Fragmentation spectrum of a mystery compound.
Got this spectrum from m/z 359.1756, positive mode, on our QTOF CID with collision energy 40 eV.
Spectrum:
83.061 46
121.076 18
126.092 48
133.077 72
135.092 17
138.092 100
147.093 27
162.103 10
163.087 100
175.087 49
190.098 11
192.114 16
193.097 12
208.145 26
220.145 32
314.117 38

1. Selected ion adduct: [M+H]+
2. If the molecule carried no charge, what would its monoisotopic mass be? 358.1675
3. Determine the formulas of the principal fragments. 175.087 C10H11N2O+, 163.087 C9H11N2O+, 138.092 C8H12NO+, 133.077 C8H9N2+, 126.092 C7H12NO+
4. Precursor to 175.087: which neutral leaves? C5H16N2O3S
5. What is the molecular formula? C15H26N4O4S
6. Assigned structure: CCN1C(=O)CCC(CNS(=O)(=O)CCOC)C1c1nccn1C
